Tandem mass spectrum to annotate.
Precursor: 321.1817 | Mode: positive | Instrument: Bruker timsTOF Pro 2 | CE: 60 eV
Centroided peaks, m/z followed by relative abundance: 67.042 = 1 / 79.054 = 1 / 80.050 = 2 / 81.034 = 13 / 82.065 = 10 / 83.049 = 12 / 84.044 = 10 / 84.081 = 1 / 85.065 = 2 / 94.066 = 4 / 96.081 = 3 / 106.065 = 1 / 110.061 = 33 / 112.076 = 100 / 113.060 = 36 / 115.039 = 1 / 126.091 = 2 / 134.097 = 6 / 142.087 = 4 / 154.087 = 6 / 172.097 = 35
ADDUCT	[M+H]+
NEUTRAL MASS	320.1736
PRECURSOR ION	C17H25N2O4+
FRAGMENTS	172.097 C8H14NO3+; 113.060 C6H9O2+; 112.076 C6H10NO+
FORMULA	C17H24N2O4
RDBE	7
GROUPS	ester, amide, alcohol, methoxy, tertiary amine, benzene ring, piperidine
SMILES	CCc1cccc(NC(=O)CN2CCC(O)(C(=O)OC)CC2)c1
